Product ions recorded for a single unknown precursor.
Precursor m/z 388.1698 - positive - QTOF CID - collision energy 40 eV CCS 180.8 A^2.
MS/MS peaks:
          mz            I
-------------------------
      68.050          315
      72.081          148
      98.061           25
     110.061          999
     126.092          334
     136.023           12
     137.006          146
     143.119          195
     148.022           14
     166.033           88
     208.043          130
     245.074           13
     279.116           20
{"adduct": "[M+H]+", "neutral_mass": "387.1617", "formula": "C20H25N3O3S", "smiles": "Cc1noc(C)c1CSc1ccccc1C(=O)NCCC(=O)N1CCCC1"}
